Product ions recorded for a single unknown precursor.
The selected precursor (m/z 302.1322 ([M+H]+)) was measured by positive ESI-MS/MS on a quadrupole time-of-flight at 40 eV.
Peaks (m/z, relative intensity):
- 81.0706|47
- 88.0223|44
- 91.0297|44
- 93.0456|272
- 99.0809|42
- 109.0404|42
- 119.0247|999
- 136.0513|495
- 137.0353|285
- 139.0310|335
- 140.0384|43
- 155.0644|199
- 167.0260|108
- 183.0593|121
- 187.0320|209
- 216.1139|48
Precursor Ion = C13H18F2N3O3+
Fragments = 187.0320 C7H5F2N2O2+, 140.0384 C6H5FN2O+, 99.0809 C6H11O+, 81.0706 C6H9+
Formula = C13H17F2N3O3
Rdbe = 6
Smiles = CC1(C)OCCC1NC(=O)Nc1ccc(OC(F)F)nc1
